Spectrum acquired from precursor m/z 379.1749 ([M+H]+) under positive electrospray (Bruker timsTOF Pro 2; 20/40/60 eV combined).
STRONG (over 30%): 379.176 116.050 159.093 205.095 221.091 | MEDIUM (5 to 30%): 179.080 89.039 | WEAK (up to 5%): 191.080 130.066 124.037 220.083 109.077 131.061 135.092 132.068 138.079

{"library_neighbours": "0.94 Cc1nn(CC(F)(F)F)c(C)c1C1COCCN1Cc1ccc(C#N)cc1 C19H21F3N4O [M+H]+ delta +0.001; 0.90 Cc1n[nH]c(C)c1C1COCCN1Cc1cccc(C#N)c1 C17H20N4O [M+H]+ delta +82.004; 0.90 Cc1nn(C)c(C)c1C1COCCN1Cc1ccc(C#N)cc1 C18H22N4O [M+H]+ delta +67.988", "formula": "C19H21F3N4O", "precursor_ion": "C19H22F3N4O+", "smiles": "Cc1nn(CC(F)(F)F)c(C)c1C1COCCN1Cc1cccc(C#N)c1"}
